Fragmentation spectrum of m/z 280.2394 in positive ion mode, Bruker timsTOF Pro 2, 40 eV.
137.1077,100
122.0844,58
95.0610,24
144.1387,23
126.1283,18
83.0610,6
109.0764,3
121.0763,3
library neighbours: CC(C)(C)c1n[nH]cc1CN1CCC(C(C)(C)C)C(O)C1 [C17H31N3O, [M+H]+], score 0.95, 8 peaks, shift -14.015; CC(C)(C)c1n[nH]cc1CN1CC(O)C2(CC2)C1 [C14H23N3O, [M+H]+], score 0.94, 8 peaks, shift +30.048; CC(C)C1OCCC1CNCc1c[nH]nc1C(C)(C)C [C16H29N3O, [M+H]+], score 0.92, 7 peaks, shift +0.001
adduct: [M+H]+
neutral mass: 279.2311
candidate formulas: C13H30FN3O2 (-0.3 ppm), C16H29N3O (+3.8 ppm), C9H26FN9 (+9.3 ppm)
formula: C16H29N3O
fragments: 144.1387 C8H18NO+, 137.1077 C8H13N2+, 122.0844 C7H10N2+
groups: alcohol, tertiary amine, pyrazole
smiles: C1(C)(C)CC(O)CCN(Cc2c[nH]nc2C(C)(C)C)C1
